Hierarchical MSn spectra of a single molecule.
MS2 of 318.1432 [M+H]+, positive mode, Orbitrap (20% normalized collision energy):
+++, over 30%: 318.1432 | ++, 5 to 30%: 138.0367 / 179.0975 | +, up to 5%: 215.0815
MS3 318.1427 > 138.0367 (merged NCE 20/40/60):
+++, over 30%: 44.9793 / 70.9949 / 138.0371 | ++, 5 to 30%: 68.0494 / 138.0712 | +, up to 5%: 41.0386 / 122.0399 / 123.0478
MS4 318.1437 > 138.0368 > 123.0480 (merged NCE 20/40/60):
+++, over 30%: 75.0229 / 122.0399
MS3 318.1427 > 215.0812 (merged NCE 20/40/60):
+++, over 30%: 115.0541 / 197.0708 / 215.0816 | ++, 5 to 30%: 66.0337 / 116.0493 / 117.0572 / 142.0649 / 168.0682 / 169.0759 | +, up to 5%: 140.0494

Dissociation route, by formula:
C17H21FN3S+ -(C10H13FN2)-> C7H8NS+
formula: C17H20FN3S
smiles: Fc1ccccc1N1CCN(Cc2csc(C3CC3)n2)CC1
